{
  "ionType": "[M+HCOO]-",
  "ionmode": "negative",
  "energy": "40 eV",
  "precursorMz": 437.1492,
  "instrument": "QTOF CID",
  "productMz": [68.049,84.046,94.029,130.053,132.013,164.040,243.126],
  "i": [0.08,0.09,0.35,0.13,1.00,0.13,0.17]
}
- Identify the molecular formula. C18H24N4O4S
- Which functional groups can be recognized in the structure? sulfone, methoxy, urea, benzene ring, pyrazole
- SMILES: COC1CS(=O)(=O)CC1NC(=O)Nc1cnn(-c2ccccc2)c1C(C)C
